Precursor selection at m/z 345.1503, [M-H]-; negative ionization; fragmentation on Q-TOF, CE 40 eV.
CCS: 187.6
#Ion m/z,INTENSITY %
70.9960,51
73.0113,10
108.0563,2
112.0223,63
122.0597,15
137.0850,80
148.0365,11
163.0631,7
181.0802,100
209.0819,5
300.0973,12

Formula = C16H22N6OS
Rdbe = 9
Groups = aniline nitrogen; urea; thiazole; pyrimidine
Smiles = n1cnc(N(C)C)c(NC(=O)N(C)C2CCCc3nc(C)sc32)c1
